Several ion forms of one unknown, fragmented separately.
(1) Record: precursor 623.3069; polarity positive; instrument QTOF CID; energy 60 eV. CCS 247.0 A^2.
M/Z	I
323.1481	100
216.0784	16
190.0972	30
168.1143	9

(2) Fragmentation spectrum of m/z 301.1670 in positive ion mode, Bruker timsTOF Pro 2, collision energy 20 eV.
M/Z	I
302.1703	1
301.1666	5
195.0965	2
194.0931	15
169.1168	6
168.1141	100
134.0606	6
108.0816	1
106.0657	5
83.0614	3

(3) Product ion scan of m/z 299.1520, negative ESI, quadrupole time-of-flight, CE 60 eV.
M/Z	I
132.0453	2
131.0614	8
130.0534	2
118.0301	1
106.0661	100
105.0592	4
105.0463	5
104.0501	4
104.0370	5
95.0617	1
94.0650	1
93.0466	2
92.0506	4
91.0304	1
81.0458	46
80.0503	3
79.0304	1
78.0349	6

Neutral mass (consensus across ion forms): 300.1588 from 623.3069 as [2M+Na]+; 300.1597 from 301.1670 as [M+H]+; 300.1593 from 299.1520 as [M-H]-
1. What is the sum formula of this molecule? C16H20N4O2
2. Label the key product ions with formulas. from the [2M+Na]+ precursor, 323.1481 C16H20N4NaO2+, 168.1143 C8H14N3O+
3. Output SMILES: Cc1cnn(C2C(O)CC2NC(=O)c2[nH]ccc2C2CC2)c1
4. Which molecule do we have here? 3-cyclopropyl-N-[(1S,2R,3R)-3-hydroxy-2-(4-methyl-1H-pyrazol-1-yl)cyclobutyl]-1H-pyrrole-2-carboxamide
